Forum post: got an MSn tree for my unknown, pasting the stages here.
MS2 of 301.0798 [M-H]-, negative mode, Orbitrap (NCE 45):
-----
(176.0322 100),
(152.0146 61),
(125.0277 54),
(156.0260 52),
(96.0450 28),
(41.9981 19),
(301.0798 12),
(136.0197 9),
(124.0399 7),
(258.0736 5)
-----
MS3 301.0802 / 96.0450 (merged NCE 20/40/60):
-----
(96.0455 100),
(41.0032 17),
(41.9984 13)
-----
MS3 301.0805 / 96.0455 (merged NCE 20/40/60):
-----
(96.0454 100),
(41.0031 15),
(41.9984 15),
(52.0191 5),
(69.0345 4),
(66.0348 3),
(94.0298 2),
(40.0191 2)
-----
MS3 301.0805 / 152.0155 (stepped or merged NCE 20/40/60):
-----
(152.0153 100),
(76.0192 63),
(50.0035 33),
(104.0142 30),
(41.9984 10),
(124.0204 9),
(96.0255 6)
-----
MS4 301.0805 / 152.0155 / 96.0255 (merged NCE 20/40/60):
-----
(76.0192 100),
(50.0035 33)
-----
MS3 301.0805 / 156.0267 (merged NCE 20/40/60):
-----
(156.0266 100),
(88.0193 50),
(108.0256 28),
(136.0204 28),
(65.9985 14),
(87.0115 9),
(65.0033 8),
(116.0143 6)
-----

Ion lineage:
C13H12F3N2O3-, minus C8H6F3NO2 gives C5H6NO-
C13H12F3N2O3-, minus C8H6F3NO2 gives C5H6NO-
C13H12F3N2O3-, minus C6H9F2NO gives C7H3FNO2-, minus C2O2 gives C5H3FN-
C13H12F3N2O3-, minus C6H8FNO2 gives C7H4F2NO-
formula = C13H13F3N2O3
smiles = O=C1CCCC(C(=O)Nc2ccc(OC(F)F)c(F)c2)N1
